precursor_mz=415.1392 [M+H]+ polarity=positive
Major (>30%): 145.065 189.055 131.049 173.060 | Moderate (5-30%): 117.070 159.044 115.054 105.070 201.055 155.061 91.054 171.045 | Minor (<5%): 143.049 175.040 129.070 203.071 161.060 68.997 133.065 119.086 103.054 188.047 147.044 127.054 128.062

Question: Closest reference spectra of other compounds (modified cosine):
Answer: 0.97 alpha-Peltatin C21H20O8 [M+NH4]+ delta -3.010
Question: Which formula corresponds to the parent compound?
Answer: C22H22O8
Question: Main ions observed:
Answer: 189.055 C11H9O3+, 145.065 C10H9O+, 131.049 C9H7O+
Question: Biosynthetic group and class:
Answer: Shikimates and Phenylpropanoids; Lignans
Question: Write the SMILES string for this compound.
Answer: COc1cc(C2c3cc4c(c(O)c3CC3COC(=O)C32)OCO4)cc(OC)c1OC
Question: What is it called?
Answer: beta-Peltatin
Question: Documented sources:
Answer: Podophyllum peltatum, Sinopodophyllum hexandrum, Linum flavum, Linum capitatum, among others
Question: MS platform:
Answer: Orbitrap ID-X
Question: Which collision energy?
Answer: NCE 60
